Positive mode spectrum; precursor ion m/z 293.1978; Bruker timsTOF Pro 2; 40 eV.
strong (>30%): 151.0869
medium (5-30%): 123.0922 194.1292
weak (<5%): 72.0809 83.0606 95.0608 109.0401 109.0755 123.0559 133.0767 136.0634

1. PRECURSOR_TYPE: [M+H]+
2. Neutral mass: 292.1899
3. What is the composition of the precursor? C15H25N4O2+
4. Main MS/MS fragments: 194.1292 C10H16N3O+; 151.0869 C8H11N2O+; 123.0922 C7H11N2+
5. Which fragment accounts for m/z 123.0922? C7H11N2+
6. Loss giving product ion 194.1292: C5H9NO
7. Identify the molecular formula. C15H24N4O2
8. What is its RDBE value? 6
9. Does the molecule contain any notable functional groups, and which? amide, pyrrolidine, pyrazole
10. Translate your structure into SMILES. Cc1n[nH]c(C(C)C)c1C(=O)NC(C)C(=O)N1CCCC1
11. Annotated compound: 3-methyl-N-[(2S)-1-oxo-1-(pyrrolidin-1-yl)propan-2-yl]-5-(propan-2-yl)-1H-pyrazole-4-carboxamide
